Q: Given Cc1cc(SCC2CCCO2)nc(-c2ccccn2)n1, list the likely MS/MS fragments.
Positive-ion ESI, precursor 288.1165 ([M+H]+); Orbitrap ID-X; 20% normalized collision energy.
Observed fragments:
(288.1163 999) C15H18N3OS+ / (204.0589 300) C10H10N3S+ / (85.0647 40) C5H9O+
